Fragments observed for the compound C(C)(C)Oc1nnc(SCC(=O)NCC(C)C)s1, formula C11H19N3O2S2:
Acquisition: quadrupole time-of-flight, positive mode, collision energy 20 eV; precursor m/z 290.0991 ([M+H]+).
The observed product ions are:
- above 30% of base peak: 174.9637 [C4H3N2O2S2+], 248.0530 [C8H14N3O2S2+]
- 5-30%: 74.0968 [C4H12N+], 176.9599, 250.0489
- below 5%: 146.9687 [C3H3N2OS2+], 217.0103 [C7H9N2O2S2+], 290.0997 [C11H20N3O2S2+]
Ion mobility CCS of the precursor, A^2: 170.3
